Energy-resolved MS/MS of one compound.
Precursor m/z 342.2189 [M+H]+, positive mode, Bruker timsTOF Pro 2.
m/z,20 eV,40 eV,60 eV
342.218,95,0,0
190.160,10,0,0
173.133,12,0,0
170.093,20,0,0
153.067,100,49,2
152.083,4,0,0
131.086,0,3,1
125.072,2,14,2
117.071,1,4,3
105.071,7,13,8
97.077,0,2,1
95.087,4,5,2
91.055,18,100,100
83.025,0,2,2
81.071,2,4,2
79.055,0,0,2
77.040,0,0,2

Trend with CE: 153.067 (C7H9N2O2+) dominant early, 91.055 (C7H7+) dominant late.
Question: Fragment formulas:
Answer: 173.133 C13H17+; 170.093 C7H12N3O2+; 153.067 C7H9N2O2+; 125.072 C6H9N2O+; 105.071 C8H9+; 91.055 C7H7+
Question: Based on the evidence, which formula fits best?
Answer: C20H27N3O2
Question: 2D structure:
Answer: Cc1noc(CCCC(=O)NC(Cc2ccccc2)C2CCCC2)n1
